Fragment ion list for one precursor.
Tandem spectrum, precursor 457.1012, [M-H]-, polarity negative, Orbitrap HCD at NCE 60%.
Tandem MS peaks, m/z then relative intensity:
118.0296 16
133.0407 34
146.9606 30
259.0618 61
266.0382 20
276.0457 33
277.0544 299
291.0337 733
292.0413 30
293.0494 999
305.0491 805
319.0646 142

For [M-H]- the neutral molecule weighs 457.1012 + 1.0073 = 458.1085.
formula_candidates=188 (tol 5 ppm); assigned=C21H22N4O4S2; error=+0.5 ppm; rdbe=13
Fragments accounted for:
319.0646 C17H11N4OS-, loss of C4H10O3S
305.0491 C16H9N4OS-, loss of C5H12O3S
293.0494 C15H9N4OS-, loss of C6H12O3S
291.0337 C15H7N4OS-, loss of C6H14O3S
Substructures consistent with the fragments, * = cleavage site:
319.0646 *CCOc1cc2ncnc(Nc3ccc4scnc4c3)c2cc1*
305.0491 *COc1cc2ncnc(Nc3ccc4scnc4c3)c2cc1*
293.0494 *Oc1cc2ncnc(Nc3ccc4scnc4c3)c2cc1*
291.0337 *Oc1cc2ncnc(Nc3ccc4scnc4c3)c2cc1*
Taken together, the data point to RIP2 kinase inhibitor 1 (C21H22N4O4S2; CC(C)(C)S(=O)(=O)c1cc2c(Nc3ccc4scnc4c3)ncnc2cc1OCCO).
Compound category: Diazanaphthalenes / Benzodiazines
